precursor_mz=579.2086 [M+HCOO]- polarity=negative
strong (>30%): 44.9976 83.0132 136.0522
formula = C27H34O11
fragments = 83.0132 C4H3O2-, 44.9976 CHO2-
class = Lignans, neolignans and related compounds > Lignan glycosides
np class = Shikimates and Phenylpropanoids; Lignans; Dibenzylbutyrolactone lignans
smiles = O1CC(Cc2ccc(OC3OC(CO)C(O)C(O)C3O)c(OC)c2)C(Cc2ccc(OC)c(OC)c2)C1=O
name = Styraxlignolide f
instrument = Orbitrap ID-X
collision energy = NCE 60
